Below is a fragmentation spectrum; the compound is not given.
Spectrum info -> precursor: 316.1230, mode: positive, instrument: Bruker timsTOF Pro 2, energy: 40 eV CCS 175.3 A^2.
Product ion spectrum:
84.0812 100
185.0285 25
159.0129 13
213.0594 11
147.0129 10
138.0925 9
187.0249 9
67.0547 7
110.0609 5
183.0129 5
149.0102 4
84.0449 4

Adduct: [M+H]+
Which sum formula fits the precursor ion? C14H20ClFN3O2+
Give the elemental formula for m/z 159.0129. C6H5ClFN2+
Neutral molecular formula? C14H19ClFN3O2
Detected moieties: amide; methoxy; aniline nitrogen; pyridine; piperidine; aryl fluoride; aryl chloride
Tentative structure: COCCC(=O)N1CCC(Nc2ncc(Cl)cc2F)CC1
